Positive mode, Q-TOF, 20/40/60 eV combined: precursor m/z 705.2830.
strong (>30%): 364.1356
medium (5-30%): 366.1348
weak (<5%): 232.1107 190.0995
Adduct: [2M+Na]+
Formula: C17H24FNO3S
Smiles: CC(C)(CNC(=O)CS(=O)(=O)C1CCCC1)c1cccc(F)c1
Name: 2-(cyclopentanesulfonyl)-N-[2-(3-fluorophenyl)-2-methylpropyl]acetamide
